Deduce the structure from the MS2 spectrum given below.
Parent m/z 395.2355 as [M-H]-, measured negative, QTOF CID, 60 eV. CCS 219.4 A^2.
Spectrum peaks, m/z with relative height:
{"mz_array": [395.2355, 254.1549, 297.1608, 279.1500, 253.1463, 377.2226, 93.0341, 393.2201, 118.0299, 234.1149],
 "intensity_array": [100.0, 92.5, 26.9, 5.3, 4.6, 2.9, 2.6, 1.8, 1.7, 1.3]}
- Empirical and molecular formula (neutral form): C24H32N2O3
- Tentative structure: O=C(NC1CCC(O)CC1)c1ccc(NC(=O)C23CC4CC(CC(C4)C2)C3)cc1
